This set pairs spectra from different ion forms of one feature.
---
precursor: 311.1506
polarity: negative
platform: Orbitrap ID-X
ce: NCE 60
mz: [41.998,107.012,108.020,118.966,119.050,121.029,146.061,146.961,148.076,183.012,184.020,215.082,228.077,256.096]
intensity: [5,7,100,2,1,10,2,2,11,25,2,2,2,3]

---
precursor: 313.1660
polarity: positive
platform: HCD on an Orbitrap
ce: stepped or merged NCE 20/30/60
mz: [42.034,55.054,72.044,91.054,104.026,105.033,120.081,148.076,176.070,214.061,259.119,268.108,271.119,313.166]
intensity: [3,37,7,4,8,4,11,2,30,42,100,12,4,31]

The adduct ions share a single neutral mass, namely 312.1579 from 311.1506 as [M-H]-; 312.1587 from 313.1660 as [M+H]+.
Formula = C17H20N4O2
Fragments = from the [M-H]- precursor, 256.096 C13H12N4O2-; 148.076 C9H10NO-; 108.020 C4H2N3O-; 107.012 C4HN3O-; 41.998 CNO-
Smiles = CN(C)C(=O)c1ccc(C(=O)Nc2cnn(CC3CC3)c2)cc1
